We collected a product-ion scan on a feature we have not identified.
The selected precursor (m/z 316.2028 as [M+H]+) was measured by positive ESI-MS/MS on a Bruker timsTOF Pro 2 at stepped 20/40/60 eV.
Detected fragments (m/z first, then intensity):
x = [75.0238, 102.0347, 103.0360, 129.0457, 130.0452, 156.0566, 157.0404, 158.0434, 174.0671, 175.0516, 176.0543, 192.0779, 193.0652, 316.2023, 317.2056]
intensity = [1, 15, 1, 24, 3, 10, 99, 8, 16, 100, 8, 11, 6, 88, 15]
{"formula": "C18H25N3O2", "smiles": "CC(CC1CCCCC1)NC(=O)c1cccc2[nH]c(CO)nc12"}
